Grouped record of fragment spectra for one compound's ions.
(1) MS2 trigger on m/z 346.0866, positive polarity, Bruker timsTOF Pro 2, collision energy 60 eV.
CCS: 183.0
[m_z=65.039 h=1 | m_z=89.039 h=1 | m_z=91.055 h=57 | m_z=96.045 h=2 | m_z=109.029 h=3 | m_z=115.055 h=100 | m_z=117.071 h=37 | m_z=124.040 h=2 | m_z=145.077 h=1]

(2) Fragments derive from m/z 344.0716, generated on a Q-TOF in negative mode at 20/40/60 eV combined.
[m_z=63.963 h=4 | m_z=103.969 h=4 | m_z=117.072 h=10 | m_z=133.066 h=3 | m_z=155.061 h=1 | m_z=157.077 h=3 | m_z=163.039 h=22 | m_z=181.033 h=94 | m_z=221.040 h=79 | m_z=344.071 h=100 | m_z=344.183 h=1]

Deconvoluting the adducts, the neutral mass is 345.0793 from 346.0866 as [M+H]+; 345.0789 from 344.0716 as [M-H]-.
Write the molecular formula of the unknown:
C16H15N3O4S
Peak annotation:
from the [M-H]- precursor, 181.033 C9H9O2S-; 117.072 C9H9-; 63.963 O2S-
Molecular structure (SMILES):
Cc1occc1-c1nnc(NS(=O)(=O)c2ccc3c(c2)CCC3)o1
